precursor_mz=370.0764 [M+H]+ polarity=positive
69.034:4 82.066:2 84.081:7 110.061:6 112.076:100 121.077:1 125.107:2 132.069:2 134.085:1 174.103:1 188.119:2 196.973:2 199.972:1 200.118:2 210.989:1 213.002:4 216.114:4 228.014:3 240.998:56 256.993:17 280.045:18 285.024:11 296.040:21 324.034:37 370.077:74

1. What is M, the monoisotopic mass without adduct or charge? 369.0688
2. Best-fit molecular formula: C15H20BrN3O3
3. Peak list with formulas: 324.034 C13H15BrN3O2+, 240.998 C9H10BrN2O+, 112.076 C6H10NO+
4. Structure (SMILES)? CCOC(=O)c1nc(N(C)CCN2CCCC2=O)ccc1Br
5. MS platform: Bruker timsTOF Pro 2
6. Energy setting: stepped 20/40/60 eV
7. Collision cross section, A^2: 172.8
